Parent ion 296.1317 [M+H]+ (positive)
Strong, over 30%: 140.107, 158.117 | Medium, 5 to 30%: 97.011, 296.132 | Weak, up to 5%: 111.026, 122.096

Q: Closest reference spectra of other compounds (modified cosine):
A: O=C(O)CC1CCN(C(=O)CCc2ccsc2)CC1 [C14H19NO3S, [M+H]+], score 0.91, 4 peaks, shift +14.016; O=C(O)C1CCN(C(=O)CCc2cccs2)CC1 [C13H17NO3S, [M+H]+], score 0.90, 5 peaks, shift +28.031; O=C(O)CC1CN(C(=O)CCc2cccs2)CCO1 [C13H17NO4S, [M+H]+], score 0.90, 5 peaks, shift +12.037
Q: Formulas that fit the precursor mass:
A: C15H21NO3S (+0.7 ppm), C16H14FN5 (+3.7 ppm), C9H22N5O2PS (+4.2 ppm); 11 CHNOPSFCl formulas within 5 ppm
Q: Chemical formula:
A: C15H21NO3S
Q: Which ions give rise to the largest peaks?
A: 158.117 C8H16NO2+, 140.107 C8H14NO+, 97.011 C5H5S+
Q: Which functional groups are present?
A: carboxylic acid, amide, piperidine, thiophene
Q: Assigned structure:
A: C(=O)(O)CCC1CCN(C(=O)CCc2cccs2)CC1
Q: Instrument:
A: Orbitrap ID-X
Q: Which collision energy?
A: 30% (normalized)
